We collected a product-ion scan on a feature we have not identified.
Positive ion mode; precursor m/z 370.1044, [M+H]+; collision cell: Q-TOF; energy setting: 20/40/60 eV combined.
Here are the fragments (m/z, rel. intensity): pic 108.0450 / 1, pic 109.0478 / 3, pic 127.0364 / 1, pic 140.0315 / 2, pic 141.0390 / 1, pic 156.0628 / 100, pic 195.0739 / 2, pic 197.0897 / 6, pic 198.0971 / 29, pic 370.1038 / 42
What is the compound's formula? C16H17F2N3O3S
Identified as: 1-(2,5-difluorophenyl)-4-[(6-methoxypyridin-3-yl)sulfonyl]piperazine
Annotation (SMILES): COc1ccc(S(=O)(=O)N2CCN(c3cc(F)ccc3F)CC2)cn1
